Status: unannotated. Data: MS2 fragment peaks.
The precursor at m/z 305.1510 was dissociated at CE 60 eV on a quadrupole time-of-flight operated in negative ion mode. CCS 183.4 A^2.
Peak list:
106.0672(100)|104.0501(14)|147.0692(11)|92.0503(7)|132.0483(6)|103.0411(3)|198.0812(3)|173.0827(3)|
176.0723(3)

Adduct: [M-H]-
Neutral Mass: 306.1580
Fragments: 147.0692 C9H9NO-, 132.0483 C8H6NO-, 106.0672 C7H8N-, 104.0501 C7H6N-, 92.0503 C6H6N-
Formula: C16H22N2O4
Smiles: CCCCC(NC(=O)c1cc(NC(C)=O)ccc1C)C(=O)O
Name: (2S)-2-[(5-acetamido-2-methylphenyl)formamido]hexanoic acid
